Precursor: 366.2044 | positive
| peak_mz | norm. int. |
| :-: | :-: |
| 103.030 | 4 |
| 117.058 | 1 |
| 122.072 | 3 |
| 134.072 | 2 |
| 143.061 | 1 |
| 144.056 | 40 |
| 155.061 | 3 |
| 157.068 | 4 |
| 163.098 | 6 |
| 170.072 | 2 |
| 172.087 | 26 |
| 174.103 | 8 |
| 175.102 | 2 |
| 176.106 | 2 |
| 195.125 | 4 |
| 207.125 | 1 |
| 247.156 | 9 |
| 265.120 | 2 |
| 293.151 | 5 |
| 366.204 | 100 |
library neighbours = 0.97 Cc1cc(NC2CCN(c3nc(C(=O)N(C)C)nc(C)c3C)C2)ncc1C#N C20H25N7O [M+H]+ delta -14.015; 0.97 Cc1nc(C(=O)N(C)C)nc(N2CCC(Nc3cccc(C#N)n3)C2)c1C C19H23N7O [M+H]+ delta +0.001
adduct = [M+H]+
formula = C19H23N7O
fragments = 293.151 C16H17N6+; 247.156 C13H19N4O+; 195.125 C9H15N4O+; 174.103 C10H12N3+; 172.087 C10H10N3+; 163.098 C8H11N4+; 144.056 C8H6N3+; 103.030 C6H3N2+
smiles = Cc1nc(C(=O)N(C)C)nc(N2CCC(Nc3ccc(C#N)cn3)C2)c1C
name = 4-[(3R)-3-[(5-cyanopyridin-2-yl)amino]pyrrolidin-1-yl]-N,N,5,6-tetramethylpyrimidine-2-carboxamide
instrument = Bruker timsTOF Pro 2
collision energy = stepped 20/40/60 eV
ccs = 191.8
